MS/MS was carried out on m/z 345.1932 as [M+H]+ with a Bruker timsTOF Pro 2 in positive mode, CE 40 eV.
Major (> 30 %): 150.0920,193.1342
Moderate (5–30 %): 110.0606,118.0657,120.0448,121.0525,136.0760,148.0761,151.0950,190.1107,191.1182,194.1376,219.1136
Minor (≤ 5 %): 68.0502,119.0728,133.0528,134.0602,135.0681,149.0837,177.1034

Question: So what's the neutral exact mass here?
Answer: 344.1848
Question: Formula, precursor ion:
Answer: C18H25N4O3+
Question: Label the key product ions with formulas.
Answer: 219.1136 C12H15N2O2+; 193.1342 C11H17N2O+; 150.0920 C9H12NO+; 120.0448 C7H6NO+; 118.0657 C8H8N+
Question: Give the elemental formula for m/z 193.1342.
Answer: C11H17N2O+
Question: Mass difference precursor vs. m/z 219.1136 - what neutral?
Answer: C6H10N2O
Question: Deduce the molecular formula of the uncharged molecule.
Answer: C18H24N4O3
Question: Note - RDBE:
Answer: 9
Question: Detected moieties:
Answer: methoxy; aniline nitrogen; urea; benzene ring; piperazine
Question: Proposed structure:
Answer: COc1ccccc1N1CCN(C(=O)NCc2c(C)noc2C)CC1
